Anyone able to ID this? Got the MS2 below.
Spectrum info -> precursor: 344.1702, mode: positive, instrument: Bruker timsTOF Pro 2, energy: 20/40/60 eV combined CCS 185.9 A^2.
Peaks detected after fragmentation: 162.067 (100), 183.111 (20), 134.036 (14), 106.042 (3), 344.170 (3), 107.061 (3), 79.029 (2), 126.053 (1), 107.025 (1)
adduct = [M+H]+
precursor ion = C15H21F3N5O+
fragments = 183.111 C7H14F3N2+, 162.067 C8H8N3O+, 134.036 C6H4N3O+
formula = C15H20F3N5O
rdbe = 7
smiles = CC1CN(C(=O)Nc2cnc(C3CC3)nc2)CCN1CC(F)(F)F
